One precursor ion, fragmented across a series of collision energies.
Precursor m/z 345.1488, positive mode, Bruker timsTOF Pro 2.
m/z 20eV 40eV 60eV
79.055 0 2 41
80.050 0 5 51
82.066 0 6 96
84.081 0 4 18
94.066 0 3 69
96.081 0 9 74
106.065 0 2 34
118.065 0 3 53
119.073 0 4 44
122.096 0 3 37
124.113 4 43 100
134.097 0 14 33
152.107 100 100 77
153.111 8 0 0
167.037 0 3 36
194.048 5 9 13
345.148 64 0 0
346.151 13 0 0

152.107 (C9H14NO+) rules the low-energy spectrum, and 124.113 (C8H14N+) rules the high-energy one.
adduct: [M+H]+
fragments: 194.048 C9H9ClN3+, 152.107 C9H14NO+, 134.097 C9H12N+, 124.113 C8H14N+, 122.096 C8H12N+, 119.073 C8H9N+, 118.065 C8H8N+, 106.065 C7H8N+
formula: C18H21ClN4O
smiles: O=C(Nc1cccc(Cl)c1-n1cccn1)C1CCN(C2CC2)CC1
name: N-[3-chloro-2-(1H-pyrazol-1-yl)phenyl]-1-cyclopropylpiperidine-4-carboxamide
